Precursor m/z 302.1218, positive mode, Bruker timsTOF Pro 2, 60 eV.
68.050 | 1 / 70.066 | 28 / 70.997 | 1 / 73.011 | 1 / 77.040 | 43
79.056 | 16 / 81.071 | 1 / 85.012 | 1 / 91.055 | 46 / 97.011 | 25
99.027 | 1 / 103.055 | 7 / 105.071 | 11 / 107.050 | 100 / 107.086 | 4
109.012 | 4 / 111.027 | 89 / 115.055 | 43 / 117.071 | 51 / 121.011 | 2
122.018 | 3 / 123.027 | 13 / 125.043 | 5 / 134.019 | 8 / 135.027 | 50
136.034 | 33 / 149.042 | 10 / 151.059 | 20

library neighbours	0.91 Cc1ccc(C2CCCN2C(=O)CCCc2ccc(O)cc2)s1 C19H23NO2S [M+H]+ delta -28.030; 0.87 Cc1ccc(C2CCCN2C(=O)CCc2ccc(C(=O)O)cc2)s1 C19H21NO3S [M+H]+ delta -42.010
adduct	[M+H]+
candidate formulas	C17H19NO2S (+2.9 ppm), C9H15N7O5 (+3.5 ppm), C10H16FN7OS (+8.0 ppm), C8H18F2N5O3P (+9.9 ppm); 35 CHNOPSFCl formulas within 10 ppm
formula	C17H19NO2S
precursor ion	C17H20NO2S+
fragments	135.027 C8H7S+, 111.027 C6H7S+, 107.050 C7H7O+
diagnostic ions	91.055 = benzyl/tropylium; 77.040 = phenyl; 70.066 = pyrrolinium (proline/pyrrolidine immonium)
name	2-(3-hydroxyphenyl)-1-[2-(5-methylthiophen-2-yl)pyrrolidin-1-yl]ethan-1-one
smiles	s1c(C)ccc1C1CCCN1C(=O)Cc1cccc(O)c1
